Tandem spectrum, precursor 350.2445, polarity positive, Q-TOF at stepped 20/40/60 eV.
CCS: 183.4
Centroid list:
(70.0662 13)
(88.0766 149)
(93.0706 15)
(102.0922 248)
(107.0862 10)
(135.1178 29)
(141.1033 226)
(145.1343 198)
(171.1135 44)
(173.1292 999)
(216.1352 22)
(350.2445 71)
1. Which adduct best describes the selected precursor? [M+H]+
2. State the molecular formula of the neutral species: C19H31N3O3
3. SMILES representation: COCCN1CCCN(C(=O)NC2CC3CC2C2CCCC32)CC1=O
4. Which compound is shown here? 4-(2-methoxyethyl)-3-oxo-N-{tricyclo[5.2.1.0,2,6]decan-8-yl}-1,4-diazepane-1-carboxamide
